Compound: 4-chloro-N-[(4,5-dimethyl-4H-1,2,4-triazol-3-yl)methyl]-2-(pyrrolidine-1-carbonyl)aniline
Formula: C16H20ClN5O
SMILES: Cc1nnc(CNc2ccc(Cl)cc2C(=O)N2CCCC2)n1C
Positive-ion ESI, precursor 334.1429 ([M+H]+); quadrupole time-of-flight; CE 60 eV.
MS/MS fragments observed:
- 30-100%: 166.0060, 98.0715, 110.9999
- 5-30%: 168.0215, 84.0812, 138.0111, 102.0336, 150.0113, 140.0263, 110.0720, 138.9956
- 0-5%: 104.0492, 75.0231, 105.0568, 139.0058, 130.0408
